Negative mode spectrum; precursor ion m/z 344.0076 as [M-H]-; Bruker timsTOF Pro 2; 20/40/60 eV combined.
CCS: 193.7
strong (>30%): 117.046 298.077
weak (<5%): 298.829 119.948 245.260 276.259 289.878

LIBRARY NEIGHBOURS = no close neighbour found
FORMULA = C12H16BrN3O2S
SMILES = CN1CC(CCNC(=O)Nc2cscc2Br)CC1=O
NAME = 1-(4-bromothiophen-3-yl)-3-[2-(1-methyl-5-oxopyrrolidin-3-yl)ethyl]urea
